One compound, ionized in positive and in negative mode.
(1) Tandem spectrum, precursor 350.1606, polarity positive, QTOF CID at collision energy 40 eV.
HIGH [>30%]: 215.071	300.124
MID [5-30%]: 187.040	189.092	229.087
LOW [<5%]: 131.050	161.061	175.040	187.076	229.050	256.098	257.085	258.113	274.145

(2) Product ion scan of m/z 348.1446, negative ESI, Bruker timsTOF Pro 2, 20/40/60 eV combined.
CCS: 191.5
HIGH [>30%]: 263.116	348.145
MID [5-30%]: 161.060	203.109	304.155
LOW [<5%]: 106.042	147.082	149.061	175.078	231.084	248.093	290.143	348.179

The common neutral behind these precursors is 349.1533 from 350.1606 as [M+H]+; 349.1519 from 348.1446 as [M-H]-.
1. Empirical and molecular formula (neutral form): C18H23NO6
2. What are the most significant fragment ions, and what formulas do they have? from the [M+H]+ precursor, 300.124 C17H18NO4+; 229.087 C14H13O3+; 215.071 C13H11O3+; 189.092 C12H13O2+; 187.040 C11H7O3+
3. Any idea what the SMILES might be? COCCN1C(=O)CCC(C(=O)O)C1c1cccc2c1OCCCO2
